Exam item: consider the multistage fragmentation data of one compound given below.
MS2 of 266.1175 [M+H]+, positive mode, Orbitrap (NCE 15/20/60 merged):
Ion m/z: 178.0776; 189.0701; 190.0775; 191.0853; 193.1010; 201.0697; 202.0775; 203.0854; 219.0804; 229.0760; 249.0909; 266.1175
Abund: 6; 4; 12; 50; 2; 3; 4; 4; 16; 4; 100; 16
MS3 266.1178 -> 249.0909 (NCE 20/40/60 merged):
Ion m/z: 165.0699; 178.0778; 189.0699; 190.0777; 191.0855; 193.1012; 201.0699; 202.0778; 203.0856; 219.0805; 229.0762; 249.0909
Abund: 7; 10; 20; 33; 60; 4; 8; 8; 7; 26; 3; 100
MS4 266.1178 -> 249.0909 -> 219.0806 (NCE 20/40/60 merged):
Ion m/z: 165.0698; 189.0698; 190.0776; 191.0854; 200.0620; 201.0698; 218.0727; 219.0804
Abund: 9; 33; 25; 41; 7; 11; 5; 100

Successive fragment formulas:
C17H16NO2+ -(H3N)-> C17H13O2+ -(CH2O)-> C16H11O+
- Chemical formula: C17H15NO2
- Ontology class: Aporphines
- Assigned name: Anonaine
- Suggested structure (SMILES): c1ccc2c(c1)CC1NCCc3cc4c(c-2c31)OCO4
